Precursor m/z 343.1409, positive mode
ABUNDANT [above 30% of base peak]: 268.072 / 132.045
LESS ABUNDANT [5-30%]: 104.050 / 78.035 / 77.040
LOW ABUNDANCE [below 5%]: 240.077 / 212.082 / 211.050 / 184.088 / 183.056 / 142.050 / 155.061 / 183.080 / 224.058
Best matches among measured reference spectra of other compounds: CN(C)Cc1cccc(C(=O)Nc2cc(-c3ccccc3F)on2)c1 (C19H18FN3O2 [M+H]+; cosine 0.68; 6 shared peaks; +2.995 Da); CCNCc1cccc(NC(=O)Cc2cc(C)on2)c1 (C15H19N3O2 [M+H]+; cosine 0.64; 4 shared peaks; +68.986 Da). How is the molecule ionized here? [M+H]+. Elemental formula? C17H18N4O4. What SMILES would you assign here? c1cocc1-c1noc(CNc2ccc(C(=O)NCCCO)cc2)n1. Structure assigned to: 4-({[3-(furan-3-yl)-1,2,4-oxadiazol-5-yl]methyl}amino)-N-(3-hydroxypropyl)benzamide. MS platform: Bruker timsTOF Pro 2. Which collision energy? stepped 20/40/60 eV. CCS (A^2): 191.8.
